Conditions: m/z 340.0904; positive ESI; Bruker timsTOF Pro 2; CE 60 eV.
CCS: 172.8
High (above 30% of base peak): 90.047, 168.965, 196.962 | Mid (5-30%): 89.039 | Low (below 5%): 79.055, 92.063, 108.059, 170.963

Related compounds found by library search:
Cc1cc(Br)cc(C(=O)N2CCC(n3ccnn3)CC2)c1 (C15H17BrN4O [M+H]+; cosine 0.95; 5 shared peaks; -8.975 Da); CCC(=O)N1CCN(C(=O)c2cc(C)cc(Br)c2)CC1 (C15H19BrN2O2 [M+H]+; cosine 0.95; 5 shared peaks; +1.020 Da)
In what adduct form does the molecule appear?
[M+H]+
Suggest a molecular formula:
C16H22BrNO2
MS2 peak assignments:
196.962 C8H6BrO+, 168.965 C7H6Br+, 90.047 C7H6+
RDB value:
6
Assigned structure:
Cc1ccc(Br)c(C(=O)NCCC2CCOC(C)C2)c1
